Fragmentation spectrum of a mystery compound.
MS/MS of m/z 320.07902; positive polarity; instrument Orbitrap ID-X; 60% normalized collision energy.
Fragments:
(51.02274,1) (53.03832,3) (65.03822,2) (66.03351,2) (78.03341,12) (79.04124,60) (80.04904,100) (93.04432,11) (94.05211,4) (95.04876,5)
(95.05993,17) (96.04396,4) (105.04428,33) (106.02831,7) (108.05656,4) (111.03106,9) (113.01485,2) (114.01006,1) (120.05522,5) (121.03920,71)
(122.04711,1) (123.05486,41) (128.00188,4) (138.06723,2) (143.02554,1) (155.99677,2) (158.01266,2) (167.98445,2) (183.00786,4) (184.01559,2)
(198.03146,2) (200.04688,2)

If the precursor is [M+H]+, then M = 320.07902 - 1.0073 = 319.0717 Da.
Of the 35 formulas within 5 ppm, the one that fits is C15H14ClN3O3 (-2.0 ppm, RDBE 10).
Given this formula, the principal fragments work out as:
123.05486 C6H7N2O+, loss of C9H8ClNO2
121.03920 C6H5N2O+, loss of C9H10ClNO2
105.04428 C6H5N2+, loss of C9H10ClNO3
95.05993 C5H7N2+, loss of C10H8ClNO3
80.04904 C5H6N+, loss of C10H9ClN2O3
79.04124 C5H5N+, loss of C10H10ClN2O3
78.03341 C5H4N+, loss of C10H11ClN2O3
Fragmentation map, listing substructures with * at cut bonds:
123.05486 *NC(=O)c1ccncc1
121.03920 *NC(=O)c1ccncc1
80.04904 *c1ccncc1
79.04124 *c1ccncc1
Output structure O(C)c1cc(C=NNC(=O)c2ccncc2)c(Cl)cc1OC, formula C15H14ClN3O3.
